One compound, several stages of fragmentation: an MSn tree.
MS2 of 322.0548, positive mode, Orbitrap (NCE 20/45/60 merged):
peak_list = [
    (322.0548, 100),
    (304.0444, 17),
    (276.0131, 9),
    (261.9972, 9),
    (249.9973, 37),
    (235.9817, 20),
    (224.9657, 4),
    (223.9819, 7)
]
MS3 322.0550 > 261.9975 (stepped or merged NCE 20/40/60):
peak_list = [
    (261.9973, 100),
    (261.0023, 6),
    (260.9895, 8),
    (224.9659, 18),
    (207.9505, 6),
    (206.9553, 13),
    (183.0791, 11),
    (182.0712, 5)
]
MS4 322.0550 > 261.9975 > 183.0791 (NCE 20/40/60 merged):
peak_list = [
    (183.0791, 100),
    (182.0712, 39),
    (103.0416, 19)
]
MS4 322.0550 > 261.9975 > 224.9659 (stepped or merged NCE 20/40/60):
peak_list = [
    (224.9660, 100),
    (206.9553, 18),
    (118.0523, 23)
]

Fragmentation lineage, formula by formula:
C14H17BrN3O+ -(C3H8O)-> C11H9BrN3+ -(Br)-> C11H9N3+
{"adduct": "[M+H]+", "formula": "C14H16BrN3O", "smiles": "OCC1CCCN(c2ncc3cc(Br)ccc3n2)C1", "name": "[1-(6-bromoquinazolin-2-yl)piperidin-3-yl]methanol"}
